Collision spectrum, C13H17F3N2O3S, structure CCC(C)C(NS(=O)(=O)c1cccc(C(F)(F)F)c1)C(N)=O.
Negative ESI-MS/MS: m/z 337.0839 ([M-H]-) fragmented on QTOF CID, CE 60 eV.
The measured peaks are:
major [>30%] | 145.027
moderate [5-30%] | 160.038 161.022 208.989
minor [<5%] | 120.025 224.000
